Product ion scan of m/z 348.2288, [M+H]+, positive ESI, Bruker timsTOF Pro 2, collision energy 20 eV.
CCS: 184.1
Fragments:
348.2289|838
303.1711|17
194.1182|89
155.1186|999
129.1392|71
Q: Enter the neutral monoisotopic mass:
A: 347.2209
Q: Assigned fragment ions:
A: 194.1182 C11H16NO2+, 155.1186 C8H15N2O+, 129.1392 C7H17N2+
Q: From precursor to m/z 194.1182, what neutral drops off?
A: C8H14N2O
Q: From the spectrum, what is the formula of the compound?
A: C19H29N3O3
Q: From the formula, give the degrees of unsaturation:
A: 7
Q: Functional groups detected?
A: ester; methoxy; tertiary amine; urea; benzene ring
Q: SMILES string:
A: COC(=O)C(C)(CNC(=O)NC1CCC(N(C)C)C1)c1ccccc1
Q: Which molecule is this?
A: methyl 3-({[(1R,3S)-3-(dimethylamino)cyclopentyl]carbamoyl}amino)-2-methyl-2-phenylpropanoate
